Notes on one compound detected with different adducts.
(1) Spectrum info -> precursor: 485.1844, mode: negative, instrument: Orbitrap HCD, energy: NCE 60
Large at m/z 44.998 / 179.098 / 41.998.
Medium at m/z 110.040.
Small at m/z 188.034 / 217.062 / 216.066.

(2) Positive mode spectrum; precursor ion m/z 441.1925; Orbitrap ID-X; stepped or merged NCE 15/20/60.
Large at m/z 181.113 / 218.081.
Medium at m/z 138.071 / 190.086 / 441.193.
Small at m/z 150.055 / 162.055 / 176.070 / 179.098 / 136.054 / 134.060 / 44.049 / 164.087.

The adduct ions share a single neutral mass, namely 440.1862 from 485.1844 as [M+HCOO]-, 440.1852 from 441.1925 as [M+H]+.
Question: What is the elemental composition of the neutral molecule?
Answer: C23H25FN4O4
Question: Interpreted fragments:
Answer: from the [M+HCOO]- precursor, 217.062 C11H9N2O3-, 41.998 CNO-
Question: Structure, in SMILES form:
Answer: C1CN(C(=O)NC2CC(=O)N(c3ccc4c(c3)OCCO4)C2)CCN1c1ccc(F)cc1
